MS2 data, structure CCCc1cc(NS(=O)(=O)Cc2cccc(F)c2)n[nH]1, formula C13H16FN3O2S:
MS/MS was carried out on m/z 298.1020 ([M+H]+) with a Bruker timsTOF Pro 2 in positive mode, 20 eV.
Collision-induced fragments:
High: m/z 172.0546,234.1406,298.1028 [C13H17FN3O2S+]
Mid: m/z 109.0451 [C7H6F+]
Low: m/z 125.0950,174.0502
CCS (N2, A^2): 163.8
